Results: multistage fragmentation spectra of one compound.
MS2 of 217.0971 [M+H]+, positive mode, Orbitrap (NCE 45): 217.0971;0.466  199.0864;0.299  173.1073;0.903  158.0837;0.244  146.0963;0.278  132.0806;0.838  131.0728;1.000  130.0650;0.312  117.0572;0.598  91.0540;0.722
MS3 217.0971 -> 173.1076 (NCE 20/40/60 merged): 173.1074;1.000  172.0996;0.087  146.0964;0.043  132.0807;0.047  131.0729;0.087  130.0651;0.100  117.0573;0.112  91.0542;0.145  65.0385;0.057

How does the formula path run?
C12H13N2O2+ -(CO2)-> C11H13N2+
formula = C12H12N2O2
name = 5-methyl-1-(3-methylphenyl)-1H-pyrazole-4-carboxylic acid
smiles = Cc1cccc(-n2ncc(C(=O)O)c2C)c1
